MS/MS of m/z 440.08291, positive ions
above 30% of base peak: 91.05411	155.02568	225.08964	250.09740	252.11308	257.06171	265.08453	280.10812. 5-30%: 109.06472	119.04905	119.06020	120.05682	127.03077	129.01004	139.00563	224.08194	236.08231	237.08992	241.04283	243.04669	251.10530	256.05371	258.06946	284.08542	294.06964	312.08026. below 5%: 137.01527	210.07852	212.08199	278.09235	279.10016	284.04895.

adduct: [M+H]+
formula: C22H18ClN3O3S
fragments: 312.08026 C16H14N3O2S+; 280.10812 C16H14N3O2+; 258.06946 C13H12N3OS+; 252.11308 C15H14N3O+; 250.09740 C15H12N3O+; 155.02568 C8H8ClO+; 127.03077 C7H8Cl+; 91.05411 C7H7+
smiles: CC(Oc1cccc(Cl)c1)C(=O)Nc1ccc2c(c1)Sc1ncccc1C(=O)N2C
instrument: Orbitrap ID-X
collision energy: 60% (normalized)
